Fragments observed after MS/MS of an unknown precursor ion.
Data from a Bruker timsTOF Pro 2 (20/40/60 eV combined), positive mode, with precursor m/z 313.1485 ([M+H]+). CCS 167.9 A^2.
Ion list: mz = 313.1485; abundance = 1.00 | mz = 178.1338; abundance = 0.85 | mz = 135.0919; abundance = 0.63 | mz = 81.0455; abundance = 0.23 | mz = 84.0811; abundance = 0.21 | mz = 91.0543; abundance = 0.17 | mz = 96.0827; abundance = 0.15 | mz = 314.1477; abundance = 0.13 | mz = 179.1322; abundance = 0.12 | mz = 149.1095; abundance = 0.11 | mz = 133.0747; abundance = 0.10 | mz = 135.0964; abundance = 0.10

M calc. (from [M+H]+): 313.1485 - 1.0073 = 312.1412 Da
Q: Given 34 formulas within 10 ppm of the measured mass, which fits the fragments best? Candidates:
C17H20N4S +1.1 ppm, 86%
C14H21FN4OS -2.5 ppm, 86%
C14H18F2N4O2 +4.6 ppm, 83%
C17H17FN4O +8.3 ppm, 83%
C14H24N4S2 -9.7 ppm, 86%
Fragments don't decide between C17H20N4S and C14H24N4S2 here. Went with C17H20N4S (+1.1 ppm, RDBE 10).
Major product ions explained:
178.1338 C10H16N3+, loss of C7H5NS
135.0919 C8H11N2+, loss of C9H10N2S
91.0543 C7H7+, loss of C10H14N4S
84.0811 C5H10N+, loss of C12H11N3S; tetrahydropyridinium (piperidine type)
81.0455 C4H5N2+, loss of C13H16N2S
These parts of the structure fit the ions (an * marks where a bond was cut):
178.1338 *CN1CCC(Cc2c[nH]cn2)CC1
84.0811 *C1CCN(*)CC1
81.0455 *Cc1c[nH]cn1
Output: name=2-({4-[(1H-imidazol-4-yl)methyl]piperidin-1-yl}methyl)-1,3-benzothiazole; formula=C17H20N4S; smiles=c1ccc2sc(CN3CCC(Cc4c[nH]cn4)CC3)nc2c1
